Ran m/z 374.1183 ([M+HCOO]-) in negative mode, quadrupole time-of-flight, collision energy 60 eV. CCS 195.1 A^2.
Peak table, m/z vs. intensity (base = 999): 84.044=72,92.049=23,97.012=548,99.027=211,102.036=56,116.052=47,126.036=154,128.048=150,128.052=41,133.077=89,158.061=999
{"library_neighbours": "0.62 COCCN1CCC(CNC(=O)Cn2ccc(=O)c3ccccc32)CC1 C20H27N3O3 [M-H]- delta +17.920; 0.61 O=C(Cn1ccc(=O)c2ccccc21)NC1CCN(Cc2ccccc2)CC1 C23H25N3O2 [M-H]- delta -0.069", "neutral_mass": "329.1198", "candidate_formulas": "C17H19N3O2S (+0.9 ppm), C10H19N9S2 (-1.2 ppm), C14H20ClF4NO (+9.5 ppm); 52 CHNOPSFCl formulas within 10 ppm", "formula": "C17H19N3O2S", "fragments": "158.061 C10H8NO-; 133.077 C8H9N2-; 126.036 C9H4N-; 99.027 C5H7S-; 97.012 C5H5S-", "smiles": "Cc1ccsc1CNC(=O)NC1CC(=O)N(c2ccccc2)C1"}
